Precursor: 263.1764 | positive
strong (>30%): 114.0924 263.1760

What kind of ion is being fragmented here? [M+H]+
Formula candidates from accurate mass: C8H22N8S (+1.2 ppm), C15H22N2O2 (+3.8 ppm), C10H23ClN6 (+7.1 ppm), C8H19FN8O (+9.7 ppm); 8 CHNOPSFCl formulas within 10 ppm
Candidate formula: C15H22N2O2
What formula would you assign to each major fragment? 114.0924 C6H12NO+
Notes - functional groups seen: amide, tertiary amine, benzene ring, morpholine
Structure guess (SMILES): CCc1cccc(NC(=O)CN2CCOC(C)C2)c1
What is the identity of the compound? N-(3-ethylphenyl)-2-(2-methylmorpholin-4-yl)acetamide
Instrument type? Bruker timsTOF Pro 2
Collision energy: 20 eV
